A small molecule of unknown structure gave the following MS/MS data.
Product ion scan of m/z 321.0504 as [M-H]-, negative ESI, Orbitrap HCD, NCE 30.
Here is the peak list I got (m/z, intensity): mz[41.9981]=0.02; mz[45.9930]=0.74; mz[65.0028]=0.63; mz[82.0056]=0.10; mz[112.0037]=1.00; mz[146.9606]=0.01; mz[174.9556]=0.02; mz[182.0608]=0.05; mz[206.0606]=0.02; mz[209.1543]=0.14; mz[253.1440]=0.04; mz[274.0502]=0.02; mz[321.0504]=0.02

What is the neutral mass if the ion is [M-H]-? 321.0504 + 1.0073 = 322.0577 Da.
50 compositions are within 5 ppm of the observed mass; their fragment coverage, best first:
C9H14N4O7S -2.0 ppm, 93%
C12H11ClN6O3 -1.4 ppm, 92%
C11H15ClN2O7 +2.8 ppm, 92%
C10H15N2O8P +3.3 ppm, 92%
C17H10N2O5 -4.0 ppm, 92%
Result: C17H10N2O5 (-4.0 ppm, RDBE 14). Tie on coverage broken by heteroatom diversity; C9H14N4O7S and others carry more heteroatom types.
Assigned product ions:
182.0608 C12H8NO-, loss of C5HNO4
112.0037 C4H2NO3-, loss of C13H7NO2
82.0056 C4H2O2-, loss of C13H7N2O3
65.0028 C4HO-, loss of C13H8N2O4
45.9930 NO2-, loss of C17H9NO3
Each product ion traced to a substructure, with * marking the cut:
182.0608 *Nc1ccc2c(c1)oc1ccccc12
112.0037 *c1ccc([N+](=O)[O-])o1
65.0028 *c1ccc(*)o1
In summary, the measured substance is O=C(Nc1ccc2c(c1)oc1ccccc12)c1ccc([N+](=O)[O-])o1, of composition C17H10N2O5.
